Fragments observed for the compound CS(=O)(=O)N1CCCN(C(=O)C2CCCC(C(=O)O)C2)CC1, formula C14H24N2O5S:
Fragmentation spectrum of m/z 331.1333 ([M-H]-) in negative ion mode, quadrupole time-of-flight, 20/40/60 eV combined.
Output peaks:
m=331.131 i=100 <C14H23N2O5S-> / m=253.154 i=12 <C13H21N2O3-> / m=109.065 i=9 <C7H9O-> / m=177.070 i=8 <C6H13N2O2S->
